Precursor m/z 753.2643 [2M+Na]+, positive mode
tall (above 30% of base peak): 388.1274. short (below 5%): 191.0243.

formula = C18H21F2N3OS
groups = urea, benzene ring, piperidine, thiazole, aryl fluoride
smiles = Cc1nc(C(C)NC(=O)N2CCCC(c3ccc(F)c(F)c3)C2)cs1
instrument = Bruker timsTOF Pro 2
collision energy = 60 eV
ccs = 254.5
